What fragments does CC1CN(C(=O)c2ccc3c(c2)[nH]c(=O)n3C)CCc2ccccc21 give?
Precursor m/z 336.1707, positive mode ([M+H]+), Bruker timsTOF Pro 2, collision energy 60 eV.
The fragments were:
strong (>30%): 147.0560 [C8H7N2O+] 119.0610 [C7H7N2+] 175.0509 [C9H7N2O2+]
medium (5-30%): 117.0708 [C9H9+] 92.0512 [C6H6N+] 115.0547 [C9H7+] 91.0551 [C7H7+] 105.0709 [C8H9+] 130.0785 [C10H10+] 129.0704 [C10H9+] 128.0633 [C10H8+] 146.0974 [C10H12N+]
weak (<5%): 103.0552 [C8H7+] 145.1021 [C11H13+] 143.0857 [C11H11+]
